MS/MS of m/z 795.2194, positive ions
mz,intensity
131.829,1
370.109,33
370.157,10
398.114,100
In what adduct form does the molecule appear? [2M+H]+
Based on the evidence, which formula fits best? C18H16ClN7O2
MS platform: Bruker timsTOF Pro 2
Energy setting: 20 eV
CCS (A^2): 280.7
